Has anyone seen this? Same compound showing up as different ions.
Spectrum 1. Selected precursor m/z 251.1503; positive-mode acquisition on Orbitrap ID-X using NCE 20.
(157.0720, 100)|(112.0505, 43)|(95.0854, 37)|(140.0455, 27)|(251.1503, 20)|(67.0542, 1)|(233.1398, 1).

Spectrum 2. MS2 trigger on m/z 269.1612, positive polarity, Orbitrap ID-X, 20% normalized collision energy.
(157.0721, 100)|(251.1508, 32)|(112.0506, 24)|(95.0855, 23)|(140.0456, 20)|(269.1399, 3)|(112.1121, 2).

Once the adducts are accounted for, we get 268.1536 from 251.1503 as [M+H-H2O]+; 268.1539 from 269.1612 as [M+H]+.
- Formula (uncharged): C12H20N4O3
- Peak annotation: from the [M+H-H2O]+ precursor, 157.0720 C5H9N4O2+, 140.0455 C5H6N3O2+, 112.0505 C4H6N3O+, 95.0854 C7H11+
- SMILES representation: Cn1cnn(CC(=O)NCC2(O)CCCCC2)c1=O
